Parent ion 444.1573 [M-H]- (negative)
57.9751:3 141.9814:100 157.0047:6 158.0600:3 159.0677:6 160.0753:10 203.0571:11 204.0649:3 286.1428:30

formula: C24H28ClNO5
fragments: 203.0571 C11H9NO3-; 160.0753 C10H10NO-; 157.0047 C7H6ClO2-; 141.9814 C6H3ClO2-
groups: ester; ketone; phenol; methoxy; benzene ring; aryl chloride
smiles: COc1cc(C2C(C(=O)OC3CCCCC3)=C(C)NC3=C2C(=O)CCC3)cc(Cl)c1O
instrument: Orbitrap ID-X
collision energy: 45% (normalized)
